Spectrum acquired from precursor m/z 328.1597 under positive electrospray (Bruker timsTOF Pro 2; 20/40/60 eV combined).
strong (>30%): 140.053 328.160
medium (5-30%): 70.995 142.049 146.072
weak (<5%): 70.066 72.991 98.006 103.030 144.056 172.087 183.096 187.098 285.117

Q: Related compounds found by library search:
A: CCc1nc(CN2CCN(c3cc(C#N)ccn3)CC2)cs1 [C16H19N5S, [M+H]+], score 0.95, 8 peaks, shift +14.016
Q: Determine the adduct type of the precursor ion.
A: [M+H]+
Q: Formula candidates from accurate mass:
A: C17H21N5S (+2.0 ppm), C13H26FNO5S (+2.6 ppm), C13H21N5O5 (-5.6 ppm), C14H27F2NOS2 (+6.8 ppm), C13H27ClFN3OS (-7.1 ppm); 35 CHNOPSFCl formulas within 10 ppm
Q: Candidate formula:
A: C17H21N5S
Q: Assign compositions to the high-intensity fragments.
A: 146.072 C8H8N3+, 140.053 C7H10NS+
Q: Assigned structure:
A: CC(C)c1nc(CN2CCN(c3cc(C#N)ccn3)CC2)cs1
